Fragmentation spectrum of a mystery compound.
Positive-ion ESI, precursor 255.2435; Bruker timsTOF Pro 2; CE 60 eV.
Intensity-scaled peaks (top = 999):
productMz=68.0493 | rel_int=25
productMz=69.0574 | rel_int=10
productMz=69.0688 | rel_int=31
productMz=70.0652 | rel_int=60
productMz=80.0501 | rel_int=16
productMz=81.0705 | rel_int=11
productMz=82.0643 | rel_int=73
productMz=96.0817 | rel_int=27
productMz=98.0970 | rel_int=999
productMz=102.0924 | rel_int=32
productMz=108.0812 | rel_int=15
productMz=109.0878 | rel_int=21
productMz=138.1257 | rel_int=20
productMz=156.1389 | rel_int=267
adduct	[M+H]+
fragments	156.1389 C9H18NO+, 102.0924 C5H12NO+, 98.0970 C6H12N+, 82.0643 C5H8N+, 70.0652 C4H8N+
formula	C15H30N2O
groups	alcohol; secondary amine; tertiary amine; piperidine
smiles	CC(O)CN1CCC(CNCC2CCCC2)CC1
